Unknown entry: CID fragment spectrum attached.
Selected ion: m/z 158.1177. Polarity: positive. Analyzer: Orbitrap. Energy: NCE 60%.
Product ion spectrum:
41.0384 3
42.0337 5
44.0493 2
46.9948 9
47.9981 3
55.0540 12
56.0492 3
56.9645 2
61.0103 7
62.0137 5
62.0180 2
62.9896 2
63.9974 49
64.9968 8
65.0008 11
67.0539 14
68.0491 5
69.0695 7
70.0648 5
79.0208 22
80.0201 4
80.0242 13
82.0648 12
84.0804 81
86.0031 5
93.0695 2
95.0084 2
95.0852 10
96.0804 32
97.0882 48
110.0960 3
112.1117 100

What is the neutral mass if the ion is [M+H]+? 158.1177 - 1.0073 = 157.1104 Da.
Which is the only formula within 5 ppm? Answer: C8H15NO2 (+0.9 ppm, RDBE 2).
Peak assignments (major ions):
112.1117 C7H14N+, loss of formic acid (or H2O + CO) (CH2O2)
97.0882 C6H11N+, loss of C2H5O2
96.0804 C6H10N+, loss of C2H6O2
95.0852 C7H11+, loss of CH5NO2
84.0804 C5H10N+, loss of C3H6O2; tetrahydropyridinium (piperidine type)
82.0648 C5H8N+, loss of C3H8O2
69.0695 C5H9+, loss of C3H7NO2
67.0539 C5H7+, loss of C3H9NO2
55.0540 C4H7+, loss of C4H9NO2
The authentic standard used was 3,3-dimethylpiperidine-2-carboxylic Acid, C8H15NO2, SMILES CC1(C)CCCNC1C(=O)O.
